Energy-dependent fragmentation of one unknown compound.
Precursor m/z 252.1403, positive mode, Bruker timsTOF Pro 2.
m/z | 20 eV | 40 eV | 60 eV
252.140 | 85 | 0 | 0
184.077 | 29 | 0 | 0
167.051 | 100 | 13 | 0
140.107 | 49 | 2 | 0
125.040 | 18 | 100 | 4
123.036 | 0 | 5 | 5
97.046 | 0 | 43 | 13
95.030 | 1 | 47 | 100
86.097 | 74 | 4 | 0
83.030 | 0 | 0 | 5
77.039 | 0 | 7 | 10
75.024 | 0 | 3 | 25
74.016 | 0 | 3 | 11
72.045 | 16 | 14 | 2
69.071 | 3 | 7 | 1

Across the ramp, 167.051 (C9H8FO2+) is the base peak at the low end and 95.030 (C6H4F+) at the high end.
Q: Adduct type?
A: [M+H]+
Q: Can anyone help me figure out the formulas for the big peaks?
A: 184.077 C9H11FNO2+; 167.051 C9H8FO2+; 140.107 C8H14NO+; 125.040 C7H6FO+; 97.046 C6H6F+; 95.030 C6H4F+; 86.097 C5H12N+; 72.045 C3H6NO+
Q: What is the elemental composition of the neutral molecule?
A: C14H18FNO2
Q: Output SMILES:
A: O=C(CCOc1ccc(F)cc1)NC1CCCC1
Q: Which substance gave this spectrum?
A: N-cyclopentyl-3-(4-fluorophenoxy)propanamide
